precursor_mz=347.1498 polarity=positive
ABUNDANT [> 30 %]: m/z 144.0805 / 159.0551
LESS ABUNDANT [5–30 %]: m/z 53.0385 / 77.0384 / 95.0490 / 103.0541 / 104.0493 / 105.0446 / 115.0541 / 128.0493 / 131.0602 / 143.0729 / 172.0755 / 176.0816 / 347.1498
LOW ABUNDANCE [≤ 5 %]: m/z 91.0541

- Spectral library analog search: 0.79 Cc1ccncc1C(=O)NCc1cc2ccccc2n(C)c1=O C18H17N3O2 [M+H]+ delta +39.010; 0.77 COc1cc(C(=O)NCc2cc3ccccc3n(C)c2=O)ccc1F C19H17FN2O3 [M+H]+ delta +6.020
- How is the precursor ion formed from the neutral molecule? [M+H]+
- Which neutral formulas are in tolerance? C12H19F5N4O2 (-0.8 ppm), C10H24F2N6OS2 (+1.2 ppm), C20H18N4O2 (-1.3 ppm), C15H26F4S2 (+3.8 ppm); 38 CHNOPSFCl formulas within 5 ppm
- Top-ranked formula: C20H18N4O2
- Which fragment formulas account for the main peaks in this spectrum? 176.0816 C9H10N3O+, 172.0755 C11H10NO+, 159.0551 C9H7N2O+, 144.0805 C10H10N+, 143.0729 C10H9N+, 131.0602 C8H7N2+, 128.0493 C9H6N+, 77.0384 C6H5+
- Key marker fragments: 77.0384 = phenyl
- What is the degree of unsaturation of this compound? 14
- Which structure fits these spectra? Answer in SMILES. Cn1cc(CC(=O)NCc2nccnc2-c2ccco2)c2ccccc21
- Instrument: Orbitrap ID-X, MSn scans merged into one pseudo-MS2
- CE: stepped or merged NCE 20/30/40/60
